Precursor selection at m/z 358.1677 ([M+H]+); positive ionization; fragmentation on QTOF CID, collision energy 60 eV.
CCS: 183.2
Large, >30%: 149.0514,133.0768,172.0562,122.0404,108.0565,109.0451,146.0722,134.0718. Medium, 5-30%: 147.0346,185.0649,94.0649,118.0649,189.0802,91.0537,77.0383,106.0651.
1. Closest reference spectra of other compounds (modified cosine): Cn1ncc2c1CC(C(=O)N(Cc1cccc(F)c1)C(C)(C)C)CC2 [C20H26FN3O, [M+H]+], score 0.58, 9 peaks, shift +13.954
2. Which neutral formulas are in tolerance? C18H20FN5O2 (+0.9 ppm), C18H28FNOS2 (+2.2 ppm), C15H21F2N5O3 (-2.3 ppm), C16H30Cl2FNO2 (-9.3 ppm); 52 CHNOPSFCl formulas within 10 ppm
3. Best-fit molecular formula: C18H20FN5O2
4. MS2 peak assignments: 172.0562 C11H7FN+, 149.0514 C8H6FN2+, 122.0404 C7H5FN+
5. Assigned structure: COCC(=O)Nc1c[nH]nc1C1CCCN(c2cccc(F)c2C#N)C1
